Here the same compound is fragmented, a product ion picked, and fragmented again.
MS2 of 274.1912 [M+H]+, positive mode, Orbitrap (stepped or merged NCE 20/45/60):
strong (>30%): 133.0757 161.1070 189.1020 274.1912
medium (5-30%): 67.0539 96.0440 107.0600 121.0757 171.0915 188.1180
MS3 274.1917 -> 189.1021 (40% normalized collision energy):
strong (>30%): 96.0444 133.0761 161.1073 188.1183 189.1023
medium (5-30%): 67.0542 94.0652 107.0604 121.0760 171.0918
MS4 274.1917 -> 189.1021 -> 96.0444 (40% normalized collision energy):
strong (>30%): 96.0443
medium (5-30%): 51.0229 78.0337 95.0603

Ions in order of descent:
C16H24N3O+ -(C5H11N)-> C11H13N2O+ -(C6H7N)-> C5H6NO+
FORMULA	C16H23N3O
SMILES	O=C(NC1CCCC1)C1CCCN(c2ccccn2)C1
